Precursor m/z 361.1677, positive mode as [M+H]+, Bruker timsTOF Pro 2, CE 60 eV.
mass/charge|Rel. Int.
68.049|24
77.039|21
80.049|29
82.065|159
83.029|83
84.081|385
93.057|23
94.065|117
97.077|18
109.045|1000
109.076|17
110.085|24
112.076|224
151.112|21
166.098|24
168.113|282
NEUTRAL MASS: 360.1598
CANDIDATE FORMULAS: C18H21FN4O3 (+1.8 ppm), C18H21F5N2 (-5.7 ppm), C18H24ClF3N2 (+6.7 ppm), C12H26ClFN4O5 (+7.9 ppm); 76 CHNOPSFCl formulas within 10 ppm
FORMULA: C18H21FN4O3
SMILES: Cc1noc(C2CCN(C(=O)CNC(=O)Cc3cccc(F)c3)CC2)n1
